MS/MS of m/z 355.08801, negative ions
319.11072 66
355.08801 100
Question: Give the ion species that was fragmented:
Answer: [M+Cl]-
Question: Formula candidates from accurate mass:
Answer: C13H18F2N2O5 (+0.7 ppm), C16H20N2O3S (-2.7 ppm), C16H23ClF2S (+2.8 ppm); 31 CHNOPSFCl formulas within 5 ppm
Question: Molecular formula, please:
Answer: C16H20N2O3S
Question: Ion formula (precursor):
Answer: C16H20ClN2O3S-
Question: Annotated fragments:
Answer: 319.11072 C16H19N2O3S-
Question: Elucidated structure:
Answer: Cc1ccc(C(CNC(=O)Nc2cccs2)OCCO)cc1
Question: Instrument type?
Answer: Orbitrap ID-X
Question: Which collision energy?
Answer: NCE 15%
